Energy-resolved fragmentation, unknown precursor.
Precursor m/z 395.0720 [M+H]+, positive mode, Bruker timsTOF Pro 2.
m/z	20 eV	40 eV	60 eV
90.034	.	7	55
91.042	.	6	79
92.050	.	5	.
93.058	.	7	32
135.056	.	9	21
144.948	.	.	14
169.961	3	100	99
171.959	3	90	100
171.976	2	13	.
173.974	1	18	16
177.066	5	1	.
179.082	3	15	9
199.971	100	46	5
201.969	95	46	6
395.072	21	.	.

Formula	C16H19BrN4O3
Smiles	COc1ncc(Br)cc1CNC(=O)c1n[nH]c2c1CC(C)OC2C
